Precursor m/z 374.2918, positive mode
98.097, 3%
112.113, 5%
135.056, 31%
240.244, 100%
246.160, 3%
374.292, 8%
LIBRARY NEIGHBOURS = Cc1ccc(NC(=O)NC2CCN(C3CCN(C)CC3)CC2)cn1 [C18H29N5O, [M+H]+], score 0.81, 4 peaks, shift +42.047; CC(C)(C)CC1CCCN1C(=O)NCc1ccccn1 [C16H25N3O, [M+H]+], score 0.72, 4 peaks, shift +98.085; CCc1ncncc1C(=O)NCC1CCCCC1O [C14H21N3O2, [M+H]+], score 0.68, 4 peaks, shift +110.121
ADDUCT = [M+H]+
FORMULA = C21H35N5O
FRAGMENTS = 240.244 C14H30N3+, 135.056 C7H7N2O+, 112.113 C7H14N+
GROUPS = tertiary amine; urea; pyridine; piperidine
SMILES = Cc1cc(NC(=O)N(C)C2CCCCC2N(C)C2CCN(C)CC2)ccn1
INSTRUMENT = Bruker timsTOF Pro 2
COLLISION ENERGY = 20 eV
CCS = 195.9
